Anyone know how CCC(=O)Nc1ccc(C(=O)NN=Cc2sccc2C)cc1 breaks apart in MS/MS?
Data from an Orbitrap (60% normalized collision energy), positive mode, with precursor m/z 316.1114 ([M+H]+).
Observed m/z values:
57.0332; 2 = C3H5O+ / 65.0383; 2 / 80.0491; 26 / 92.0491; 6 = C6H6N+ / 94.0648; 10 = C6H8N+ / 97.0103; 5 = C5H5S+ / 119.0601; 3 = C7H7N2+ / 120.0441; 100 = C7H6NO+ / 121.0281; 7 / 124.0212; 3 = C6H6NS+ / 135.0551; 4 = C7H7N2O+ / 176.0706; 5 = C10H10NO2+
